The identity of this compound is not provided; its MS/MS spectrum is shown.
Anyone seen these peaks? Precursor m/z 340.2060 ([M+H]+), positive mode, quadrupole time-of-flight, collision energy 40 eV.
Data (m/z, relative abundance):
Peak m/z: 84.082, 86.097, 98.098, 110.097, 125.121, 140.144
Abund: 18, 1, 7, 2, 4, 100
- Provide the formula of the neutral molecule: C17H29N3O2S
- Translate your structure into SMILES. CNS(=O)(=O)c1ccccc1CNC1CCN(CC(C)C)CC1
